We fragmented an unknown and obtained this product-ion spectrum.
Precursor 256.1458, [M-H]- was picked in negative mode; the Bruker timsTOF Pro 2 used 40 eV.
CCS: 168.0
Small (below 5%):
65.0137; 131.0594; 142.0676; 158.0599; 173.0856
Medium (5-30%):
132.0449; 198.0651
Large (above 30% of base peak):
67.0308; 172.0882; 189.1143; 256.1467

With [M-H]- as the ion type, we get M = 256.1458 + 1.0073 = 257.1531.
Entry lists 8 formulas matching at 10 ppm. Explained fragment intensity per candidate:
C15H19N3O +1.0 ppm, 99%
C12H20FN3O2 -3.4 ppm, 91%
C13H24NO2P -5.4 ppm, 86%
C8H16FN9 +7.0 ppm, 98%
C9H21F2N3O3 -7.9 ppm, 48%
C15H19N3O accounts for m/z 173.0856 as C11H11NO-, something the runner-up C8H16FN9 cannot do.
C15H19N3O (+1.0 ppm, RDBE 8) gives the best fit to the product ions.
Going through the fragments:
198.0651 C11H8N3O-, loss of C4H10
189.1143 C12H15NO-, loss of C3H3N2
172.0882 C10H10N3-, loss of C5H8O
142.0676 C10H8N-, loss of C5H10N2O
132.0449 C8H6NO-, loss of C7H12N2
67.0308 C3H3N2-, loss of C12H15NO
65.0137 C3HN2-, loss of C12H17NO
For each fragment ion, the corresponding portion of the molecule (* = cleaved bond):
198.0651 *C(=O)Nc1cccc(Cn2cccn2)c1
189.1143 *Cc1cccc(NC(=O)C(C)(C)C)c1
172.0882 *Nc1cccc(Cn2cccn2)c1
132.0449 *Cc1cccc(NC(*)=O)c1
Output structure CC(C)(C)C(=O)Nc1cccc(Cn2cccn2)c1, formula C15H19N3O.
